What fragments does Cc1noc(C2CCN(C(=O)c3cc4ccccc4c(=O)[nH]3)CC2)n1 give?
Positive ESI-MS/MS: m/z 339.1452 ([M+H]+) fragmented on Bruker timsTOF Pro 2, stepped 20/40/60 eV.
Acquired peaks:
339.145  45, 172.040  40, 144.045  100, 117.034  7, 89.039  37
